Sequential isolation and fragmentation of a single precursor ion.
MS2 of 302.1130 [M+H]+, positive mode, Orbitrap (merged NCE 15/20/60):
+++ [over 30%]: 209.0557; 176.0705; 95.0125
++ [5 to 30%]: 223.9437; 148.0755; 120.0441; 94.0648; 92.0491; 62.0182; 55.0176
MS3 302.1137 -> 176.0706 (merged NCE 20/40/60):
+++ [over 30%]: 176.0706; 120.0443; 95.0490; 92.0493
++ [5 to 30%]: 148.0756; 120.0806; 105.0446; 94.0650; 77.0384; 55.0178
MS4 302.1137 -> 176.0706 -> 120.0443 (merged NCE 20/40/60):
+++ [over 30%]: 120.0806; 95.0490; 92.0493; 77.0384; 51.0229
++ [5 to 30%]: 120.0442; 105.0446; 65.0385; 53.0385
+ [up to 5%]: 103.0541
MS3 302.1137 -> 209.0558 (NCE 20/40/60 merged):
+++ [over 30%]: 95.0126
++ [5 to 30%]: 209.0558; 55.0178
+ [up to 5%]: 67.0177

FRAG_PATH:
C15H16N3O4+ -(C5H6N2O2)-> C10H10NO2+ -(C3H4O)-> C7H6NO+
C15H16N3O4+ -(C6H7N)-> C9H9N2O4+
Q: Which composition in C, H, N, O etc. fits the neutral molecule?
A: C15H15N3O4
Q: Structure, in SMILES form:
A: O=C(CCC(=O)Nc1ccccc1)NNC(=O)c1ccco1
